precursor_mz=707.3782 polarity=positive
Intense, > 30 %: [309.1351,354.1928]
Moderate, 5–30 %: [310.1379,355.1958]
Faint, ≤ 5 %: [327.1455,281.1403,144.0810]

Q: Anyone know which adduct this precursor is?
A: [2M+H]+
Q: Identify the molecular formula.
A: C19H23N5O2
Q: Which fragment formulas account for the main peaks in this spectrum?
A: 354.1928 C19H24N5O2+; 309.1351 C17H17N4O2+
Q: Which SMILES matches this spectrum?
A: C(=O)(c1ccc(C)c(NCc2cc(-c3cnn(C)c3C)no2)c1)N(C)C
Q: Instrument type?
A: Bruker timsTOF Pro 2
Q: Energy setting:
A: 40 eV
Q: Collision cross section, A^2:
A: 254.9
